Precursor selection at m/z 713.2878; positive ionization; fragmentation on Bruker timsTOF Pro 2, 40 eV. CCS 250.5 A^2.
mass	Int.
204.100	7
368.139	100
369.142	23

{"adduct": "[2M+Na]+", "formula": "C18H20FN3O3", "smiles": "O=C(O)C1CC2CCCCC2N1Cc1nc(-c2ccc(F)cc2)no1", "name": "1-{[3-(4-fluorophenyl)-1,2,4-oxadiazol-5-yl]methyl}-octahydro-1H-indole-2-carboxylic acid"}
